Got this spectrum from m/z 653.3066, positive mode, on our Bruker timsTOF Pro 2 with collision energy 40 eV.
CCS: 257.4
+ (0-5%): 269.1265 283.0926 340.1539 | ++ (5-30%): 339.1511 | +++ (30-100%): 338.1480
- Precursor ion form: [2M+Na]+
- what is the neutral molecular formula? C17H21N3O3
- Anyone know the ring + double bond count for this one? 9
- Propose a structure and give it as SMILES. C(NC(=O)NCc1ccc(C)cc1OCC1CC1)c1ccon1
